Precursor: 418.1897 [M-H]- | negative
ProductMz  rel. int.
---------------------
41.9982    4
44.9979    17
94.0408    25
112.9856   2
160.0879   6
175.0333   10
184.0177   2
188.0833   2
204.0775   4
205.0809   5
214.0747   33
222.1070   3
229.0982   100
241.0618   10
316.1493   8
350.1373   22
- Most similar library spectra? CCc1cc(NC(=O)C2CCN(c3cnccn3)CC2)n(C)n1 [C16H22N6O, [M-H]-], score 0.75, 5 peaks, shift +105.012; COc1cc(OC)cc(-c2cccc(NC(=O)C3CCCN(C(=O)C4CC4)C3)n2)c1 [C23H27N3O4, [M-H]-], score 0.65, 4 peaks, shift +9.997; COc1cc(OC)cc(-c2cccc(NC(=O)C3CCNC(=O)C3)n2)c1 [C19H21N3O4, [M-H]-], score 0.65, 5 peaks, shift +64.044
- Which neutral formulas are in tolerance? C12H28ClF2N9O3 (-0.5 ppm), C21H30N3O4P (-1.0 ppm), C23H25N5O3 (+3.0 ppm); 54 CHNOPSFCl formulas within 5 ppm
- Elemental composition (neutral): C23H25N5O3
- Which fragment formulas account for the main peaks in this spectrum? 41.9982 CNO-
- Proposed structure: COc1cc(OC)cc(-c2cccc(NC(=O)C3CCN(c4cnccn4)CC3)n2)c1
- Which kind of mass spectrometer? Orbitrap ID-X
- Collision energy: 45% (normalized)
